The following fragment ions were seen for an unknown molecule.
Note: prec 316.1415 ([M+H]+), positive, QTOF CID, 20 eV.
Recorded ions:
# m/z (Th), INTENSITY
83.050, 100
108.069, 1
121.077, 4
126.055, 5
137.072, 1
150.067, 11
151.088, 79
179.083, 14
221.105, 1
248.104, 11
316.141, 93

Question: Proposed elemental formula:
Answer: C15H17N5O3
Question: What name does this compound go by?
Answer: 3-(3,5-dimethyl-1,2-oxazol-4-yl)-5-[(2S,3S)-3-[(1H-pyrazol-1-yl)methyl]oxolan-2-yl]-1,2,4-oxadiazole
Question: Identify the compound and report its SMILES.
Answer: Cc1noc(C)c1-c1noc(C2OCCC2Cn2cccn2)n1
